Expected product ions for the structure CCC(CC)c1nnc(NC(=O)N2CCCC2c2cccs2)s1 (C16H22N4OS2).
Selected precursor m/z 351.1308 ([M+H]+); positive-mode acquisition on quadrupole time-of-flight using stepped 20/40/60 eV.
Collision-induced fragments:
- 5-30%: 97.0112; 180.0483
- >30%: 137.0424; 154.0689; 172.0907; 198.0699; 351.1316
